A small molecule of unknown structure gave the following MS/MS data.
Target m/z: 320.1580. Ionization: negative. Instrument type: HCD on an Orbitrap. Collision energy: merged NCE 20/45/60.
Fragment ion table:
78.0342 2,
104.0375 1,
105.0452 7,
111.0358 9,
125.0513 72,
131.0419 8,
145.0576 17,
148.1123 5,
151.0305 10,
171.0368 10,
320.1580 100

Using [M-H]-, the arithmetic 320.1580 + 1.0073 gives 321.1653 Da for M.
Tolerance 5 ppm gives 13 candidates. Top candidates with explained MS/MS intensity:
C17H21F2N3O 0.0 ppm, 100%
C14H22F3N3O2 -3.5 ppm, 93%
C20H20FN3 +3.6 ppm, 69%
C10H18F3N9 +4.8 ppm, 87%
Highest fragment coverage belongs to C17H21F2N3O, which deviates by 0.0 ppm and has RDBE 8.
How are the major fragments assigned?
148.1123 C10H14N-, loss of C7H6F2N2O
145.0576 C6H7F2N2-, loss of C11H13NO
131.0419 C5H5F2N2-, loss of C12H15NO
125.0513 C6H6FN2-, loss of C11H14FNO
111.0358 C5H4FN2-, loss of C12H16FNO
105.0452 C6H5N2-, loss of C11H15F2NO
This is N-(4-sec-butylphenyl)-2-[3-(difluoromethyl)-5-methyl-1H-pyrazol-1-yl]acetamide (C17H21F2N3O): CCC(C)c1ccc(NC(=O)Cn2nc(C(F)F)cc2C)cc1
